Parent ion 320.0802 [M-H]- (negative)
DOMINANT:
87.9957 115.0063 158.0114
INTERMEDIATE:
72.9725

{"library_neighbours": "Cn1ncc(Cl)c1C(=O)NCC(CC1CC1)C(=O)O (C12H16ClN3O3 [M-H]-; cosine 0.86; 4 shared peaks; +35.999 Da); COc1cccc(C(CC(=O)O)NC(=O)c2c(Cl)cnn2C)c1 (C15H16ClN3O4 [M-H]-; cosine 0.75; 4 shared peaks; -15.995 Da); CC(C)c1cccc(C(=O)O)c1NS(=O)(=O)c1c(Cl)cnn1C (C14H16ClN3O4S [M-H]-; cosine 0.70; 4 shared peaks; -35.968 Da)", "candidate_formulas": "C15H16ClN3O3 (-1.7 ppm), C8H13ClFN9O2 (+3.1 ppm), C16H11N5O3 (+4.0 ppm); 64 CHNOPSFCl formulas within 10 ppm", "formula": "C15H16ClN3O3", "fragments": "158.0114 C5H5ClN3O-, 115.0063 C4H4ClN2-", "smiles": "Cn1ncc(Cl)c1C(=O)NCC(C)(C(=O)O)c1ccccc1", "name": "3-[(4-chloro-1-methyl-1H-pyrazol-5-yl)formamido]-2-methyl-2-phenylpropanoic acid", "instrument": "Bruker timsTOF Pro 2", "collision_energy": "40 eV", "ccs": "171.1"}
